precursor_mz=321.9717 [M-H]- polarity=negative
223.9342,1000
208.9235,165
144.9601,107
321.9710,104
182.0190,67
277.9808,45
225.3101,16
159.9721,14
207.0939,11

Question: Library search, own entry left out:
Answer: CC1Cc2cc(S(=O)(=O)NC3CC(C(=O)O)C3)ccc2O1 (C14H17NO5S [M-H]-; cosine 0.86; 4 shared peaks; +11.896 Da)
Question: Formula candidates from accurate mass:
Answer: C9H3FN7O2PS (-0.3 ppm), C11H11Cl2NO4S (+1.2 ppm), C10H5N5O4S2 (+2.1 ppm), C6H9F3N3O3PS2 (+4.6 ppm), C10ClF2N7O2 (+6.1 ppm); 77 CHNOPSFCl formulas within 10 ppm
Question: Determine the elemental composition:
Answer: C11H11Cl2NO4S
Question: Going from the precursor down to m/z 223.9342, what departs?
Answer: C5H6O2
Question: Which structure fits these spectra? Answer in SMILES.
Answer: O=C(O)C1CC(NS(=O)(=O)c2ccc(Cl)cc2Cl)C1
Question: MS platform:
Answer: Bruker timsTOF Pro 2
Question: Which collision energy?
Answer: 20 eV
Question: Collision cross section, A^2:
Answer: 172.8
